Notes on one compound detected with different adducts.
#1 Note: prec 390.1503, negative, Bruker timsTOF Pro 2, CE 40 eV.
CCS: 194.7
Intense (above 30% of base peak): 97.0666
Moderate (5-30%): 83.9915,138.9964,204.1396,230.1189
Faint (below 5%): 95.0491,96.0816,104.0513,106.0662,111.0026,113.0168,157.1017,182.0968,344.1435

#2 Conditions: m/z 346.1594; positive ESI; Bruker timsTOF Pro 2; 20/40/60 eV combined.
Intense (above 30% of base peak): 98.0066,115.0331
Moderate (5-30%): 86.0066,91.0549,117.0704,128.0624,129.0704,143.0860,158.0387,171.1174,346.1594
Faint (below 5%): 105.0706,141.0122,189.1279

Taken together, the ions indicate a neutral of 345.1521 from 390.1503 as [M+HCOO]-, 345.1521 from 346.1594 as [M+H]+.
1. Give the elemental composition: C18H23N3O2S
2. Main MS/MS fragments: from the [M+HCOO]- precursor, 230.1189 C14H16NO2-, 204.1396 C13H18NO-, 138.9964 C5H3N2OS-, 97.0666 C6H9O-, 83.9915 C3H2NS-
3. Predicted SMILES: O=C(NCc1nccs1)NC(c1ccccc1)C1(CO)CCCC1
